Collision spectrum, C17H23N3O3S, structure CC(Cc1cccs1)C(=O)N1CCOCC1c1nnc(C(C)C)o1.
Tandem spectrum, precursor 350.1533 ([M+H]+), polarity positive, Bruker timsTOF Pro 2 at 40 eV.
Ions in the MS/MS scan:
+++ (>30%): 86.061 [C4H8NO+] 97.012 [C5H5S+] 113.072 [C5H9N2O+] 125.043 [C7H9S+]
+ (<5%): 91.055 153.038 [C8H9OS+]
Ion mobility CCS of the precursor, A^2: 176.8
